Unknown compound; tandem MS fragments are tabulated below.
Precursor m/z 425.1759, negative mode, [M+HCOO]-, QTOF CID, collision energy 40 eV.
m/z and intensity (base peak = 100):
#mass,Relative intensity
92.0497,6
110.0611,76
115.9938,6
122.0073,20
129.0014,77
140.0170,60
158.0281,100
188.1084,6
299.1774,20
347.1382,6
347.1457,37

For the [M+HCOO]- case the neutral comes to 425.1759 - 44.9982 = 380.1777 Da.
Formula: C19H28N2O4S, +1.9 ppm, RDBE 7 (one of 79 candidates at 10 ppm).
Can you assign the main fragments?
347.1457 C18H23N2O3S-, loss of C2H6O3
299.1774 C18H23N2O2-, loss of C2H6O4S
188.1084 C12H14NO-, loss of C8H15NO5S
158.0281 C6H8NO2S-, loss of C14H21NO4
140.0170 C6H6NOS-, loss of C14H23NO5
129.0014 C5H5O2S-, loss of C15H24N2O4
115.9938 C4H4O2S-, loss of C16H25N2O4
110.0611 C6H8NO-, loss of C14H21NO5S
92.0497 C6H6N-, loss of C14H23NO6S
Substructures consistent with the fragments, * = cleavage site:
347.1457 *C1CS(=O)(=O)C2CN(C(=O)NC(CC)CCc3ccccc3)CC12
299.1774 *C1CN(C(=O)NC(CC)CCc2ccccc2)CC1C(*)OC
188.1084 *C(=O)NC(CC)CCc1ccccc1
158.0281 *C1CS(=O)(=O)C2CN(*)CC12
Match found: C19H28N2O4S / CCC(CCc1ccccc1)NC(=O)N1CC2C(OC)CS(=O)(=O)C2C1
